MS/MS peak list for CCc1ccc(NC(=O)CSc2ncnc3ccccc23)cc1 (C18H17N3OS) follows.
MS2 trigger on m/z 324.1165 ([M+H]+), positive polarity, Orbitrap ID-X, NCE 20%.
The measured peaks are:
{324.117:100 / 203.027:22 / 178.069:4 / 177.048:22 / 163.033:3 / 147.055:3}
